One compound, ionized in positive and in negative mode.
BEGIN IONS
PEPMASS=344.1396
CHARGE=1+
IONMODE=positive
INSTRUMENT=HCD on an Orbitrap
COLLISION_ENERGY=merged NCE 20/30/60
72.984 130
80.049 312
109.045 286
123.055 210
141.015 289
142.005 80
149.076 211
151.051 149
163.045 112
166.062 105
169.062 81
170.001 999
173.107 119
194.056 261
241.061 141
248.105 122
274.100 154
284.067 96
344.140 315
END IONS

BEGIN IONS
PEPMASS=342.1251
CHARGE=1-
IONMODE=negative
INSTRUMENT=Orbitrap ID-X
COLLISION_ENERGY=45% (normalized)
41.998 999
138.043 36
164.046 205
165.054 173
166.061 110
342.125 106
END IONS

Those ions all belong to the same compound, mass 343.1323 from 344.1396 as [M+H]+; 343.1324 from 342.1251 as [M-H]-.
{"formula": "C18H18FN3O3", "fragments": "from the [M+H]+ precursor, 194.056 C8H8N3O3+, 149.076 C10H10F+, 123.055 C6H7N2O+, 109.045 C7H6F+, 80.049 C5H6N+", "smiles": "O=C(C(c1ccc(F)cc1)C1CC1)N1CCc2c([nH]c(=O)[nH]c2=O)C1"}
